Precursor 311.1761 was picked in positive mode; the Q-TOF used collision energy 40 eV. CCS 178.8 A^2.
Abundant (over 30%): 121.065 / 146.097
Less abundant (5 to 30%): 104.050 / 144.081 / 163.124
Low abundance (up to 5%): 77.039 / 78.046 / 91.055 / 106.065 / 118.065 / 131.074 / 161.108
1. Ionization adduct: [M+H]+
2. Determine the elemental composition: C19H22N2O2
3. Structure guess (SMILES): COc1ccc(CC(=O)NC2CCN(c3ccccc3)C2)cc1
